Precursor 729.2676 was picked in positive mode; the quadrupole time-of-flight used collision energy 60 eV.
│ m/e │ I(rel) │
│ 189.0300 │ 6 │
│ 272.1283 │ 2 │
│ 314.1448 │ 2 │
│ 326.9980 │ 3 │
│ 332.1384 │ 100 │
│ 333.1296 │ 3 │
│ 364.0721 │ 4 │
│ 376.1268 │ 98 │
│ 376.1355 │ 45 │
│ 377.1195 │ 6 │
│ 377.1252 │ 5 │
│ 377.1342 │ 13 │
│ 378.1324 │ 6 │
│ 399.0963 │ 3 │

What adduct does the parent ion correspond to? [2M+Na]+. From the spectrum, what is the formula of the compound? C19H19N3O4. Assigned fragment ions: 376.1268 C19H19N3NaO4+; 189.0300 C9H5N2O3+. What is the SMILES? O=C(O)c1cccc(C(=O)NC(CN2CCCC2=O)c2ccccc2)n1.
